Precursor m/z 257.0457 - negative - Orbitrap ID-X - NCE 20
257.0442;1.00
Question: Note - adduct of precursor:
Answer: [M-H]-
Question: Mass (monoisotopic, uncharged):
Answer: 258.0528
Question: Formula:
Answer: C14H10O5
Question: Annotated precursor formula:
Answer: C14H9O5-
